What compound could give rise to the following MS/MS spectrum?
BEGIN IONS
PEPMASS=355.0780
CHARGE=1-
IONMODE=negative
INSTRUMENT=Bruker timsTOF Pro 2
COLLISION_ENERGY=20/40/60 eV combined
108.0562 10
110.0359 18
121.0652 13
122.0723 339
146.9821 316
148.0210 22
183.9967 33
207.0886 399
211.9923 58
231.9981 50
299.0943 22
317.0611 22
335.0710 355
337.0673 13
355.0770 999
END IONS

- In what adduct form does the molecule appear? [M-H]-
- Provide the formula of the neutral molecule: C15H15ClF2N4O2
- Structure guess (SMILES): Cc1n[nH]c(C2CCC(CNC(=O)c3ccc(F)c(Cl)c3F)O2)n1
